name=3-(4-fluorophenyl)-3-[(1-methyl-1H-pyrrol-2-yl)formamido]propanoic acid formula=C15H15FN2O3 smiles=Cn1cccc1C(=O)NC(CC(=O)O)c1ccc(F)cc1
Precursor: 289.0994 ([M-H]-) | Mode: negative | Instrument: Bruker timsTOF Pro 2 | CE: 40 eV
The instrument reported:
80.0510 163 C5H6N-
121.0460 74 C8H6F-
123.0572 999
